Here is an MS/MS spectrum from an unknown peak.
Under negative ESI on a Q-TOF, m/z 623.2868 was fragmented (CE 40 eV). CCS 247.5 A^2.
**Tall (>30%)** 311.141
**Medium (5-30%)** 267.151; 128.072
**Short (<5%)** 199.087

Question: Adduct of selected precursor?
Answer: [2M-H]-
Question: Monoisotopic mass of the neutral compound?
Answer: 312.1474
Question: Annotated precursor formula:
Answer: C36H39N4O6-
Question: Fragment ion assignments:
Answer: 311.141 C18H19N2O3-, 267.151 C17H19N2O-, 128.072 C6H10NO2-
Question: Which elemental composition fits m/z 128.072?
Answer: C6H10NO2-
Question: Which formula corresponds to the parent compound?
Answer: C18H20N2O3
Question: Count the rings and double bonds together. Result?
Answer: 10
Question: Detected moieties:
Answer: carboxylic acid; amide; benzene ring; pyridine; pyrrolidine
Question: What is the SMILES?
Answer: c1ccc2nccc(CCC(=O)N3CC(C)C(C(=O)O)C3)c2c1
Question: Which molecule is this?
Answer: rac-(3R,4R)-4-methyl-1-[3-(quinolin-4-yl)propanoyl]pyrrolidine-3-carboxylic acid
